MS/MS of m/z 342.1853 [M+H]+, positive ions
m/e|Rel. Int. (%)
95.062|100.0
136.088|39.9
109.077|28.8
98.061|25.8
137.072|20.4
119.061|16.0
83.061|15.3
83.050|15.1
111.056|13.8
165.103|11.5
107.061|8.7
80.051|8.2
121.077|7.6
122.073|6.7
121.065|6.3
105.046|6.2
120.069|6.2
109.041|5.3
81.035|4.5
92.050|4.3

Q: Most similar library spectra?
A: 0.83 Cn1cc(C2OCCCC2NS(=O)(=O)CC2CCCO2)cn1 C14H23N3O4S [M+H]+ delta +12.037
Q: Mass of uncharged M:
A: 341.1773
Q: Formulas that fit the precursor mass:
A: C16H27N3O3S (+2.1 ppm), C10H28N7O2PS (+5.1 ppm), C9H24FN9O2S (+6.6 ppm); 41 CHNOPSFCl formulas within 10 ppm
Q: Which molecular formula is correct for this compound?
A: C16H27N3O3S
Q: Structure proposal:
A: Cn1cc(C2OCCCC2NS(=O)(=O)CC2CCCCC2)cn1
Q: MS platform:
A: Bruker timsTOF Pro 2
Q: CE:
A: 60 eV
Q: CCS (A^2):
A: 184.0
